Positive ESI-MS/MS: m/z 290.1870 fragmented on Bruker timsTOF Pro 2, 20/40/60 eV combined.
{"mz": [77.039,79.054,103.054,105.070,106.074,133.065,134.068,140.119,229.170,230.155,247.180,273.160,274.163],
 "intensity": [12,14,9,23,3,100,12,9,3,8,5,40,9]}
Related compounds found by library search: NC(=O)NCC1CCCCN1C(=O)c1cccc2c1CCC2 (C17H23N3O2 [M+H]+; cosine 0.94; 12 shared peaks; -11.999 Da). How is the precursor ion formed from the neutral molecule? [M+H]+. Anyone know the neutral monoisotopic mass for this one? 289.1790. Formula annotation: C16H23N3O2. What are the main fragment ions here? 273.160 C16H21N2O2+; 133.065 C9H9O+; 105.070 C8H9+; 79.054 C6H7+; 77.039 C6H5+. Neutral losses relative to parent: H3N (ammonia) to 273.160. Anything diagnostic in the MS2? 77.039 = phenyl. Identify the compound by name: {[1-(4-ethylbenzoyl)piperidin-2-yl]methyl}urea. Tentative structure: CCc1ccc(C(=O)N2CCCCC2CNC(N)=O)cc1.
